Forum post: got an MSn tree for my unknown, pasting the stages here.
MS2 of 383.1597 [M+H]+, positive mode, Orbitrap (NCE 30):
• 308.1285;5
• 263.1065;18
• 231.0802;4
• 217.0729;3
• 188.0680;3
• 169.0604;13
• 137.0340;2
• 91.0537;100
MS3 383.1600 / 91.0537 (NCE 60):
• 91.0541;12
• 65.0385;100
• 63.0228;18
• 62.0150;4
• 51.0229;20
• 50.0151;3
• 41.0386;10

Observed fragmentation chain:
C21H23N2O5+, minus C14H16N2O5 gives C7H7+
FORMULA: C21H22N2O5
SMILES: COC(=O)C1=C(C)NC(=O)NC1c1ccc(OCc2ccccc2)c(OC)c1
